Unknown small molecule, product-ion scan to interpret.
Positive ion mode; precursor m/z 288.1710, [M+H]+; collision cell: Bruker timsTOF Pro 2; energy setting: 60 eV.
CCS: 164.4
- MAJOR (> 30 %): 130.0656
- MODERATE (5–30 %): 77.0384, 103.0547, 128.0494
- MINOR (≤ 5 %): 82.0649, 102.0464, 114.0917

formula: C16H21N3O2
name: 1-[(1H-indol-4-yl)methyl]-2-(methoxymethyl)pyrrolidine-2-carboxamide
smiles: COCC1(C(N)=O)CCCN1Cc1cccc2[nH]ccc12
